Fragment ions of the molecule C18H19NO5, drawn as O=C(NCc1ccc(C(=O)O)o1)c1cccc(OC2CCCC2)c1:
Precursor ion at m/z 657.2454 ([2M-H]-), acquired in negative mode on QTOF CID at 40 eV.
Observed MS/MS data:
(200.035, 17),(204.103, 22),(214.050, 8),(216.067, 100),(256.134, 4),(284.129, 87),(328.119, 67)
Collision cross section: 265.2
